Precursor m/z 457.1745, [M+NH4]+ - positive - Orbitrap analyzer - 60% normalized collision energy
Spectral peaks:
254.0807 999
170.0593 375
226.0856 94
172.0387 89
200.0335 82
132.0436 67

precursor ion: C27H25N2O5+
formula: C27H21NO5
groups: ester; imide; ketone; benzene ring
smiles: O=C(OCC(=O)c1cccc2ccccc12)c1cccc(N2C(=O)C3CC=CCC3C2=O)c1
name: 2-(1-naphthyl)-2-oxoethyl 3-(1,3-dioxo-1,3,3a,4,7,7a-hexahydro-2H-isoindol-2-yl)benzoate
